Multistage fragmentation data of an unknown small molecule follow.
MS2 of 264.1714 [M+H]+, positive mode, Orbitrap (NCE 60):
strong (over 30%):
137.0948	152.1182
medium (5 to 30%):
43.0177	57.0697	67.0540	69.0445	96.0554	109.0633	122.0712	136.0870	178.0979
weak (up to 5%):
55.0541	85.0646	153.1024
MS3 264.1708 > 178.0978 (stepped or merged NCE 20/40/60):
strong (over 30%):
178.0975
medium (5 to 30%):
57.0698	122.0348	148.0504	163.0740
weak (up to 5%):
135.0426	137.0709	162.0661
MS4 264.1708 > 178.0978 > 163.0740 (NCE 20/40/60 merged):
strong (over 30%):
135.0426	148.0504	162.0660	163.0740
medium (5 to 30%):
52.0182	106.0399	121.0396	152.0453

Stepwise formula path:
C14H22N3O2+ -(C5H10O)-> C9H12N3O+ -(CH3)-> C8H9N3O+
- Formula: C14H21N3O2
- Molecular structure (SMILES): CC(C)(C)c1ncc(NC(=O)C2CCOCC2)cn1
